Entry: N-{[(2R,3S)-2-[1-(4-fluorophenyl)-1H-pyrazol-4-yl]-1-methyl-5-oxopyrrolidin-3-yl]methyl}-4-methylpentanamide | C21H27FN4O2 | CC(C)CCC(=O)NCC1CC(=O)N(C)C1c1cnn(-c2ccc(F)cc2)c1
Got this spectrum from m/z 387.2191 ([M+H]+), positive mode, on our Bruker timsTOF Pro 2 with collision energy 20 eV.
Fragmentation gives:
strong (>30%): 272.120 [C15H15FN3O+] 260.119 [C14H15FN3O+]
medium (5-30%): 387.219 [C21H28FN4O2+] 241.077 [C14H10FN2O+] 110.060 [C6H8NO+]
weak (<5%): 258.104 [C14H13FN3O+] 225.160 [C12H21N2O2+] 213.082 [C13H10FN2+]
CCS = 204.5
